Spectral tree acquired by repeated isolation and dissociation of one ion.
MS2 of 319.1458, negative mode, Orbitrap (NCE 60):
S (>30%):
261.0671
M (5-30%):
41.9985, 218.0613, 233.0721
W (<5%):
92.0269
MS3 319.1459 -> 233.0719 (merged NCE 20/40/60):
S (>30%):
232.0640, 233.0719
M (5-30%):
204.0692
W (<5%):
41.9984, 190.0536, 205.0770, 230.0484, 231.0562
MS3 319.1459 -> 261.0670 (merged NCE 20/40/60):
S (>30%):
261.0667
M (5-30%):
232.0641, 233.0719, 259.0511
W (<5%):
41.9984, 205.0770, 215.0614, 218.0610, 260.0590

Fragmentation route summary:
C20H19N2O2- -(C5H10O)-> C15H9N2O-
C20H19N2O2- -(C4H10)-> C16H9N2O2-
1. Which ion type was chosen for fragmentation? [M-H]-
2. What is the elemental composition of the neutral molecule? C20H20N2O2
3. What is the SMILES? CC(C)COc1ccc(C(=O)Nc2cccc3ncccc23)cc1
